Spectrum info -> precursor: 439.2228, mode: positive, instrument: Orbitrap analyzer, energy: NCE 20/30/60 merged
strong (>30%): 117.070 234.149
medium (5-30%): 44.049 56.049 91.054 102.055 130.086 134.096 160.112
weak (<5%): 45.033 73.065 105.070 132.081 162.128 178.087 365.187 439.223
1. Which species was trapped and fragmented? [M+H]+
2. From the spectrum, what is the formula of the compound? C25H30N2O5
3. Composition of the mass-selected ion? C25H31N2O5+
4. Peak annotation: 234.149 C14H20NO2+; 130.086 C6H12NO2+; 117.070 C9H9+; 91.054 C7H7+; 56.049 C3H6N+
5. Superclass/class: Carboxylic acids and derivatives / Amino acids, peptides, and analogues
6. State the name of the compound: quinapril
7. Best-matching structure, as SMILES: CCOC(=O)C(CCc1ccccc1)NC(C)C(=O)N1Cc2ccccc2CC1C(=O)O
